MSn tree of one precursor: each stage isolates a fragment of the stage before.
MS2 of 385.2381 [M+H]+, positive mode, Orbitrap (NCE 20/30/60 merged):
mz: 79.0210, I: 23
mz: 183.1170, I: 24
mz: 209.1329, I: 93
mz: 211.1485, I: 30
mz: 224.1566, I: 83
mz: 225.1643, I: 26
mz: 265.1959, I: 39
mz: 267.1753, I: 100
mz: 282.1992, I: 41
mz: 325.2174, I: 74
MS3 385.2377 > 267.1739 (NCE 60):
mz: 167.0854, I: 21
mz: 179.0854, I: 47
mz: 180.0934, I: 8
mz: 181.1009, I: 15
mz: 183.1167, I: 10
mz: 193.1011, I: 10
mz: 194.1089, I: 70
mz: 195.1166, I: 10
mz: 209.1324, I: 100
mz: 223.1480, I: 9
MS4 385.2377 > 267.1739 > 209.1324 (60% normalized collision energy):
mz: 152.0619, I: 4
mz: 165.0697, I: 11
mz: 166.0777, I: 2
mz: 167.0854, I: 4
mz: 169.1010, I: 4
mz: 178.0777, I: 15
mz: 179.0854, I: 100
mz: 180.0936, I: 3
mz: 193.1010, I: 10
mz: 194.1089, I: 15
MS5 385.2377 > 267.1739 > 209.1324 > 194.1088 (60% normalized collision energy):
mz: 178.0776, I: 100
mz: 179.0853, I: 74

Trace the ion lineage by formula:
C24H33O4+ -(C5H10O3)-> C19H23O+ -(C3H6O)-> C16H17+ -(CH3)-> C15H14+
- Anyone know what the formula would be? C24H32O4
- Predicted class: Lipids and lipid-like molecules > Steroids and steroid derivatives > Pregnane steroids
- Which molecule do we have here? Megestrol acetate
- Please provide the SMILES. C1CC2C3C=C(C)C4=CC(=O)CCC4(C)C3CCC2(C)C1(OC(C)=O)C(C)=O
